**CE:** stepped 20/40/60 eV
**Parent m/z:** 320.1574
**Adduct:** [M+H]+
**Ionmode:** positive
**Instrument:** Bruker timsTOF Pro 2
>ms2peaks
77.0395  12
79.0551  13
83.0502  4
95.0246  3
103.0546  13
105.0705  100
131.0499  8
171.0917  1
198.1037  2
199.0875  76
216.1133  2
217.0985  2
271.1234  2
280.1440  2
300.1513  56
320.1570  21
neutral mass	319.1496
fragments	300.1513 C17H19FN3O+, 199.0875 C12H11N2O+, 103.0546 C8H7+, 83.0502 C5H7O+
neutral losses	FH (hydrogen fluoride) to 300.1513
formula	C17H19F2N3O
groups	amide, benzene ring, pyrazole
smiles	O=C(NCC1(C(F)F)CC1)c1ccn(CCc2ccccc2)n1
